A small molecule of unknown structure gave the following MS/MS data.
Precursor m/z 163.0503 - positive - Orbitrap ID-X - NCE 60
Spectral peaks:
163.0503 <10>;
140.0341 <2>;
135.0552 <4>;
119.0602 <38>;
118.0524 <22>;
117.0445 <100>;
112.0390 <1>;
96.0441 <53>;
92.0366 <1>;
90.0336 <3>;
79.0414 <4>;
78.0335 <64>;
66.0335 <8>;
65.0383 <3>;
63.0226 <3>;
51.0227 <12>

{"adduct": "[M+H]+", "precursor_ion": "C8H7N2O2+", "formula": "C8H6N2O2", "smiles": "c1cnc2cc(C(=O)O)ccn12"}
